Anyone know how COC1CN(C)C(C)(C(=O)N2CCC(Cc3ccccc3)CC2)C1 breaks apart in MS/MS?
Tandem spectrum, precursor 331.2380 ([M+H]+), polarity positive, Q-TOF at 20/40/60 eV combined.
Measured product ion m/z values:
(80.051,3)
(81.058,6)
(96.082,56)
(128.108,100)
(331.239,12)
Ion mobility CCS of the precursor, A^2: 185.1
